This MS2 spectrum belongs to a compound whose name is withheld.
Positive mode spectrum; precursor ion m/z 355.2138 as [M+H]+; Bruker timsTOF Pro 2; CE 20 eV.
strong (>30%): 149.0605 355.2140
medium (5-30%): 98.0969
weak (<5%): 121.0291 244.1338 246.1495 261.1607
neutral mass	354.2056
precursor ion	C20H27N4O2+
fragments	244.1338 C15H18NO2+, 149.0605 C9H9O2+, 98.0969 C6H12N+
formula	C20H26N4O2
rdbe	10
groups	amide, secondary amine, benzene ring, pyrimidine
name	N-(azepan-4-yl)-4-ethoxy-N-[(pyrimidin-5-yl)methyl]benzamide
smiles	CCOc1ccc(C(=O)N(Cc2cncnc2)C2CCCNCC2)cc1
